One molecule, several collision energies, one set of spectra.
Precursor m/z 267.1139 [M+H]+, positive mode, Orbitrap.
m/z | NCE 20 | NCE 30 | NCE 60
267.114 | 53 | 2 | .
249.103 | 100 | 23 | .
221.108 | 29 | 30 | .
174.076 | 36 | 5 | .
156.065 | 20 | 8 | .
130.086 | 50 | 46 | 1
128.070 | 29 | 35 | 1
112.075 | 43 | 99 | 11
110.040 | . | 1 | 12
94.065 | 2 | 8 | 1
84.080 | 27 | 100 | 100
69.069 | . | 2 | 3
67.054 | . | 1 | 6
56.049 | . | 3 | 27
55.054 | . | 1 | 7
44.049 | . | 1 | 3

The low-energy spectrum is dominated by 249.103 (C13H14FN2O2+), the high-energy spectrum by 84.080 (C5H10N+).
Fragments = 249.103 C13H14FN2O2+; 221.108 C12H14FN2O+; 156.065 C7H10NO3+; 130.086 C6H12NO2+; 128.070 C6H10NO2+; 112.075 C6H10NO+; 110.040 C6H5FN+; 84.080 C5H10N+
Formula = C13H15FN2O3
Smiles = O=C(O)C1CCCN(C(=O)Nc2ccccc2F)C1
